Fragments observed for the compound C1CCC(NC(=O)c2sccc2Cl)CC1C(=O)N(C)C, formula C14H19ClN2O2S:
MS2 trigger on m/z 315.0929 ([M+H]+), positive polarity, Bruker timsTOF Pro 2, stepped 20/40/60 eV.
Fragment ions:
• 72.0446  35
• 81.0701  8
• 144.9514  30
• 154.1233  100
• 161.9781  8
• 242.0410  8
• 315.0936  16
